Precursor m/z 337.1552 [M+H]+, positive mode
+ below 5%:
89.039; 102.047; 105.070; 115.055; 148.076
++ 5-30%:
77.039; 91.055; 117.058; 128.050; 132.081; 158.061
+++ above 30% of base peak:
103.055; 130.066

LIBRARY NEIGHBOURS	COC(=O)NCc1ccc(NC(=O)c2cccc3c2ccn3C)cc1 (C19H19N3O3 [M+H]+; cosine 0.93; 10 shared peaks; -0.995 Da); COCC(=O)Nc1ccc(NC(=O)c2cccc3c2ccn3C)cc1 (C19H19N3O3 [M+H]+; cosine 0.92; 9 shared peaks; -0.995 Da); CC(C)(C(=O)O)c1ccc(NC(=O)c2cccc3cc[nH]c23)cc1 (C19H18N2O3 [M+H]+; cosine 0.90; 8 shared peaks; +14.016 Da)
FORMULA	C20H20N2O3
PRECURSOR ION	C20H21N2O3+
FRAGMENTS	158.061 C10H8NO+, 132.081 C9H10N+, 130.066 C9H8N+, 128.050 C9H6N+, 117.058 C8H7N+, 103.055 C8H7+, 91.055 C7H7+, 77.039 C6H5+
NAME	2-methyl-3-[4-(1-methyl-1H-indole-4-amido)phenyl]propanoic acid
SMILES	CC(Cc1ccc(NC(=O)c2cccc3c2ccn3C)cc1)C(=O)O
INSTRUMENT	Bruker timsTOF Pro 2
COLLISION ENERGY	60 eV
CCS	186.8
